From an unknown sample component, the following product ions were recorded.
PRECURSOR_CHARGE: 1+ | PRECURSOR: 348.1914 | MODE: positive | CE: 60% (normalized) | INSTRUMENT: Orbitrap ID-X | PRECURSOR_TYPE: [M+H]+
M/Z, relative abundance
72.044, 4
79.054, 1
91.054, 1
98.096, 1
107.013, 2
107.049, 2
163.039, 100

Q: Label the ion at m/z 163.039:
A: C9H7O3+
Q: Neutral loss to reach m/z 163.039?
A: C9H19N3O
Q: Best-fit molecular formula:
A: C18H25N3O4
Q: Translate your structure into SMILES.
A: CN(C)C(=O)N1CCC(CNC(=O)c2cccc3c2OCCO3)CC1
